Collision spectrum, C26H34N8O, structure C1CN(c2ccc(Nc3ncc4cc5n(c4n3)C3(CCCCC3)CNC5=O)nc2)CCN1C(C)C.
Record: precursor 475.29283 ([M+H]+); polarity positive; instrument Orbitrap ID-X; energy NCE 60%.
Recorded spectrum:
56.04933,0.41
86.09615,0.16
98.09620,1.00
125.10716,0.26
251.10454,0.15
294.14731,0.17
321.17055,0.29
336.19406,0.64
351.18116,0.17
364.18900,0.36
382.19981,0.62
390.20519,0.25
